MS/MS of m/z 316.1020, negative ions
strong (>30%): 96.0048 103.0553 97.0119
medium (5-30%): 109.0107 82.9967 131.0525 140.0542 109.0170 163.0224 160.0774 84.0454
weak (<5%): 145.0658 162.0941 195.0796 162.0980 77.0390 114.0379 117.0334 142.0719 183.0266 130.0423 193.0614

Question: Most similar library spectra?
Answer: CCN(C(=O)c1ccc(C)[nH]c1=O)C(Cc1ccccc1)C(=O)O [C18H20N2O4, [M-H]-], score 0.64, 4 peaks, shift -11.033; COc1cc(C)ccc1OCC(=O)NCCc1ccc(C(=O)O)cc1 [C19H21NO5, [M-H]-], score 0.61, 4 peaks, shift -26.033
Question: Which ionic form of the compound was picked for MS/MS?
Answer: [M-H]-
Question: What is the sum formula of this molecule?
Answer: C17H19NO3S
Question: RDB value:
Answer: 9
Question: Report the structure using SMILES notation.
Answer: CN(CCc1cccs1)C(=O)CCc1ccc(C(=O)O)cc1
Question: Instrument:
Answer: Bruker timsTOF Pro 2
Question: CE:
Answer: 60 eV
Question: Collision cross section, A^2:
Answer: 177.6
